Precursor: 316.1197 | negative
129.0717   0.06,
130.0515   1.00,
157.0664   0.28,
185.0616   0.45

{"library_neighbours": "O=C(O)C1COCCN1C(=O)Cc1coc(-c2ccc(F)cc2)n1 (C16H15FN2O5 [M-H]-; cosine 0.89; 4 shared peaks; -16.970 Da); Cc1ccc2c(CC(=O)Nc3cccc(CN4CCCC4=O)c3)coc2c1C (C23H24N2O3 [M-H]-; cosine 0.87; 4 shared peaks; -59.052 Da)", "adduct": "[M-H]-", "formula": "C17H19NO5", "fragments": "185.0616 C12H9O2-, 157.0664 C11H9O-, 130.0515 C5H8NO3-, 129.0717 C10H9-", "smiles": "OC(=O)C1COCCN1C(=O)Cc1coc2cc(C)c(C)cc12", "instrument": "Bruker timsTOF Pro 2", "collision_energy": "40 eV", "ccs": "180.2"}
